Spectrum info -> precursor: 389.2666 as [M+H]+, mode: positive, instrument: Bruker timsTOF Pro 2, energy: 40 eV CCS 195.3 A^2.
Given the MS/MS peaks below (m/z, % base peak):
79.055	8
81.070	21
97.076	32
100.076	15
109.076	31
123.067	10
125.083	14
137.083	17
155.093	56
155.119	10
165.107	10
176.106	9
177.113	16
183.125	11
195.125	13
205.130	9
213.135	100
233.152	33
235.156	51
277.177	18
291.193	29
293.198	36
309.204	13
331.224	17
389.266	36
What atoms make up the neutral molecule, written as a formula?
C20H32N6O2
What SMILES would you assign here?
COCCn1c(Cn2nc(C)cc2C)nnc1N1CC2(CCCC2)OCC1C
